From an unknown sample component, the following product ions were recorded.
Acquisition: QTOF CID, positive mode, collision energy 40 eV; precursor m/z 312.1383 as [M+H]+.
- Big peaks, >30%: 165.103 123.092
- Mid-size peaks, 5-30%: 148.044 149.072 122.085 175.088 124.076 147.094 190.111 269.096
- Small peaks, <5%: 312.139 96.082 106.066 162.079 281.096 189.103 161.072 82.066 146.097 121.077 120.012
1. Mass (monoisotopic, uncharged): 311.1304
2. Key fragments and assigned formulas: 165.103 C9H13N2O+; 149.072 C8H9N2O+; 148.044 C5H10NO2S+; 123.092 C7H11N2+; 122.085 C7H10N2+
3. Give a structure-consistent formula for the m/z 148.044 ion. C5H10NO2S+
4. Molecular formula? C14H21N3O3S
5. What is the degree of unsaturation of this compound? 6
6. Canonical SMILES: Cc1ccc(NC(=O)CC2CS(=O)(=O)CCN2C)c(C)n1
7. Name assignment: N-(2,6-dimethylpyridin-3-yl)-2-(4-methyl-1,1-dioxo-1lambda6-thiomorpholin-3-yl)acetamide
